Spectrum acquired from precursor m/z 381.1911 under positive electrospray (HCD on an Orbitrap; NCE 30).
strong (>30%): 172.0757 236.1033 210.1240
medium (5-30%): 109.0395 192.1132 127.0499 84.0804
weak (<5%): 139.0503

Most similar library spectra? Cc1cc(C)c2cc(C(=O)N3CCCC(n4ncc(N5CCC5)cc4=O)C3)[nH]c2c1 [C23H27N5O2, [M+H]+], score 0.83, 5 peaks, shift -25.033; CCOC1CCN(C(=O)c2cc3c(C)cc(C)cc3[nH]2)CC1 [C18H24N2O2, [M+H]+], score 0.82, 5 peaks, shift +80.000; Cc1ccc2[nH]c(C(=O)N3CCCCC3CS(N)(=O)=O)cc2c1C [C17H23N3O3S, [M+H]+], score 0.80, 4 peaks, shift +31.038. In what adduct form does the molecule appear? [M+H]+. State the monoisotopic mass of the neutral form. 380.1848. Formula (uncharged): C21H24N4O3. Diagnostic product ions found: 84.0804 = tetrahydropyridinium (piperidine type). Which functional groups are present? carboxylic acid, amide, benzene ring, indole, piperidine, pyrazole. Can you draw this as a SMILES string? Cc1cc(C)c2cc(C(=O)N3CCC(n4ncc(C(=O)O)c4C)CC3)[nH]c2c1.
